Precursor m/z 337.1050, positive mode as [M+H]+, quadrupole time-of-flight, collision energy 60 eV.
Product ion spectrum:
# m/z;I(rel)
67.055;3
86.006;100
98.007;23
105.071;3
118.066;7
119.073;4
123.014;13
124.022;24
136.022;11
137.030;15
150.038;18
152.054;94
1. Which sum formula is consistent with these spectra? C16H20N2O2S2
2. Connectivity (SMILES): Cc1ccc(C)c(S(=O)(=O)NC2(c3nccs3)CCCC2)c1
